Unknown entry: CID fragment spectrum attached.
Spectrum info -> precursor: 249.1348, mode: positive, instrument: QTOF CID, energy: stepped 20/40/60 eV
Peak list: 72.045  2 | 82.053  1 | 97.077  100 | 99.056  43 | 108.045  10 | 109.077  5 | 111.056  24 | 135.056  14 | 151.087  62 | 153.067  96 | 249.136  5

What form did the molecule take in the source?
[M+H]+
Mass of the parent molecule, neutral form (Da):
248.1273
What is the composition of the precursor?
C12H17N4O2+
Annotation, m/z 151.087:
C8H11N2O+
Which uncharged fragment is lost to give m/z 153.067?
C5H8N2
Elemental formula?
C12H16N4O2
Compute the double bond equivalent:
7
Q: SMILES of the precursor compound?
Cc1cc(C)n(CCC(=O)Nc2cc(C)on2)n1
Molecule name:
3-(3,5-dimethyl-1H-pyrazol-1-yl)-N-(5-methyl-1,2-oxazol-3-yl)propanamide
